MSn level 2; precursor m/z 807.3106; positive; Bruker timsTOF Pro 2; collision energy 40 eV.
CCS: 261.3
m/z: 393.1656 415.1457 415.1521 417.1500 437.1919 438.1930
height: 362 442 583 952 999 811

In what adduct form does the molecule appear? [2M+Na]+. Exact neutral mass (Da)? 392.1615. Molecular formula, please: C19H25ClN4O3.
